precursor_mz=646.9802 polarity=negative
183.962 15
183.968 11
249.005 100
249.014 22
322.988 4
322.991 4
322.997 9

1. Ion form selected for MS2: [2M-H]-
2. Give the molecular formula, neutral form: C11H8ClF3N2O2S
3. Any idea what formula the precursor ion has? C22H15Cl2F6N4O4S2-
4. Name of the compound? 2-[(5-chloro-1,3-benzoxazol-2-yl)sulfanyl]-N-(2,2,2-trifluoroethyl)acetamide
5. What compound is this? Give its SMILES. O=C(CSc1nc2cc(Cl)ccc2o1)NCC(F)(F)F
6. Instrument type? Bruker timsTOF Pro 2
7. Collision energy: 40 eV
8. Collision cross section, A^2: 221.8
